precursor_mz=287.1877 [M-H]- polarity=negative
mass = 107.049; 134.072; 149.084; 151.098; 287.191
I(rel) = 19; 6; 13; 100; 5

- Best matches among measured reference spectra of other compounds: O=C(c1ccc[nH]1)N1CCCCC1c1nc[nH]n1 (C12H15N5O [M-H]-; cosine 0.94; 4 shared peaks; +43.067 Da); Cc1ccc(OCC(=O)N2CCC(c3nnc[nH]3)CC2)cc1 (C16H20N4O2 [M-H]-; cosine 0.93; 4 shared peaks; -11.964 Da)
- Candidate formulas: C16H24N4O (-0.1 ppm), C16H32S2 (+1.5 ppm), C16H29FOS (+9.2 ppm); 9 CHNOPSFCl formulas within 10 ppm
- Composition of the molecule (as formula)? C16H24N4O
- Key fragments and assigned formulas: 151.098 C7H11N4-, 149.084 C7H9N4-, 107.049 C7H7O-
- Which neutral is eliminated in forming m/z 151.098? C9H12O
- Substructures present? amide; piperidine
- Structure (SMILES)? C1CC(C(=O)N2CCC(c3nnc[nH]3)CC2)CCC2CC12
- What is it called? 1-[(1R,7S)-bicyclo[5.1.0]octane-4-carbonyl]-4-(4H-1,2,4-triazol-3-yl)piperidine
- Instrument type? Bruker timsTOF Pro 2
- Collision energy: 40 eV
- CCS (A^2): 189.3
